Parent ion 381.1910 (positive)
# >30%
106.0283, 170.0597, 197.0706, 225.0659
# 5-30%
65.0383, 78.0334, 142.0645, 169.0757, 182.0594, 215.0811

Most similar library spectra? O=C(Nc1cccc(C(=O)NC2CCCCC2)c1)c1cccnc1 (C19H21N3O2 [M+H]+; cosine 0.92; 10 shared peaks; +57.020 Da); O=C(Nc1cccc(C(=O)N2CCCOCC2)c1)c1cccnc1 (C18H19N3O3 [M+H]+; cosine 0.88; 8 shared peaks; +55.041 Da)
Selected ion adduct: [M+H]+
Formula: C21H24N4O3
MS2 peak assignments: 225.0659 C13H9N2O2+, 197.0706 C12H9N2O+, 170.0597 C11H8NO+, 169.0757 C11H9N2+, 142.0645 C10H8N+, 106.0283 C6H4NO+, 78.0334 C5H4N+, 65.0383 C5H5+
Going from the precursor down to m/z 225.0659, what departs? C8H16N2O
What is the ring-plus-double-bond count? 12
Elucidated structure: CCC(=O)N1CCCN(C(=O)c2cccc(NC(=O)c3cccnc3)c2)CC1
Molecule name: N-[3-(4-propanoyl-1,4-diazepane-1-carbonyl)phenyl]pyridine-3-carboxamide
Instrument: Orbitrap ID-X
Which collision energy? NCE 60%
